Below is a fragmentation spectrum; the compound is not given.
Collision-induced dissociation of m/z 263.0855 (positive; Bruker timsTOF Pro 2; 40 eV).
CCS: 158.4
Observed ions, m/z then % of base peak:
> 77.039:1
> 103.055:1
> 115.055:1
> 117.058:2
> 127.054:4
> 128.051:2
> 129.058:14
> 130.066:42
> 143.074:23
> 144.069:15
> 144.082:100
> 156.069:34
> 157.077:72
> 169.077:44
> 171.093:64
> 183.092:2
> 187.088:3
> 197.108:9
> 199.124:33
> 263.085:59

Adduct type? [M+H]+. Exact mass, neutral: 262.0776. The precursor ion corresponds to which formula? C13H15N2O2S+. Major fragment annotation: 199.124 C13H15N2+, 171.093 C11H11N2+, 169.077 C11H9N2+, 157.077 C10H9N2+, 156.069 C10H8N2+, 144.069 C9H8N2+, 130.066 C9H8N+, 129.058 C9H7N+. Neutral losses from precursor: O2S (sulfur dioxide) to 199.124. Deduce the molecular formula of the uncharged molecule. C13H14N2O2S. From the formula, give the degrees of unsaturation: 8. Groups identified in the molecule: aniline nitrogen, benzene ring, pyridine. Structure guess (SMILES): O=S1(=O)CCN(c2ccnc3ccccc23)CC1.
